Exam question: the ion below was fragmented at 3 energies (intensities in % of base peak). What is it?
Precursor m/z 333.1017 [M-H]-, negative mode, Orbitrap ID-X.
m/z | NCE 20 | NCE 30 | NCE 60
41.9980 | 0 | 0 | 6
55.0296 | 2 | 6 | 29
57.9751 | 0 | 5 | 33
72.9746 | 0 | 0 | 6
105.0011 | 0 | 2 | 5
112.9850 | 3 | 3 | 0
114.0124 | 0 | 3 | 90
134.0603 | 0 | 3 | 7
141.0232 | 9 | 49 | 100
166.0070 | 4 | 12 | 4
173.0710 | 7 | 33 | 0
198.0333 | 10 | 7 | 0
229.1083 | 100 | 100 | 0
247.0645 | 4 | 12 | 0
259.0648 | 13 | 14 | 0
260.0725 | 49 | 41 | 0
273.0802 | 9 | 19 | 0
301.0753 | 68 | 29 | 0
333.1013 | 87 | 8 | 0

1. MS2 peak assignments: 301.0753 C14H13N4O2S-; 273.0802 C13H13N4OS-; 259.0648 C12H11N4OS-; 247.0645 C11H11N4OS-; 229.1083 C12H13N4O-; 166.0070 C6H4N3OS-
2. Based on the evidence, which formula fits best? C15H18N4O3S
3. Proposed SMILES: COC(=O)CSc1nnc(CNC(=O)c2cccc(C)c2)n1C
